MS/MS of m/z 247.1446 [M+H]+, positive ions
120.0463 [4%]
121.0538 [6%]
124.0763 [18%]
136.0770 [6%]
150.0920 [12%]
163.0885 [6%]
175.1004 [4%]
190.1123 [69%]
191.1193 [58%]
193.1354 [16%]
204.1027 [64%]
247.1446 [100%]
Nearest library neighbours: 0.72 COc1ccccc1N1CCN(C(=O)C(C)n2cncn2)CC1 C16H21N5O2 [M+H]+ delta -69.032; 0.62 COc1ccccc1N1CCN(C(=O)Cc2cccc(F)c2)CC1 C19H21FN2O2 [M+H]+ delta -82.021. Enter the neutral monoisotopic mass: 246.1368. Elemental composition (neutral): C14H18N2O2. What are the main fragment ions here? 204.1027 C12H14NO2+; 191.1193 C11H15N2O+; 190.1123 C11H14N2O+; 175.1004 C11H13NO+. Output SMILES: CCc1c(C(C)NCC(N)=O)oc2ccccc12. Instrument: Bruker timsTOF Pro 2. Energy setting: 20 eV. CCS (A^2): 155.6.
